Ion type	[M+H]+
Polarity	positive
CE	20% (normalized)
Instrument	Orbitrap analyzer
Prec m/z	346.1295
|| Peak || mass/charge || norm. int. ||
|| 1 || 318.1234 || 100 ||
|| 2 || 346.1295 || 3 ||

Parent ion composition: C19H16N5O2+
Give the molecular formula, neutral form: C19H15N5O2
Suggested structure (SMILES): Cc1ccc(-n2nnnc2-c2cnc3cc4c(cc3c2C)OCO4)cc1
